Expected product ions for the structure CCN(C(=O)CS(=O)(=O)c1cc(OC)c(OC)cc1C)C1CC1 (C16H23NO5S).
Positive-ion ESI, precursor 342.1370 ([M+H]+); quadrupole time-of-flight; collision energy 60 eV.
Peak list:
s [over 30%] at m/z 137.0604 [C8H9O2+]	109.0654 [C7H9O+]	107.0498 [C7H7O+]	91.0548 [C7H7+].
m [5 to 30%] at m/z 152.0833 [C9H12O2+]	151.0755 [C9H11O2+]	136.0523 [C8H8O2+]	121.0288	94.0419 [C6H6O+]	93.0340 [C6H5O+]	86.0965 [C5H12N+]	81.0702	79.0545	78.0469	77.0391 [C6H5+]	65.0386 [C5H5+].
Ion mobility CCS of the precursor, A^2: 178.7
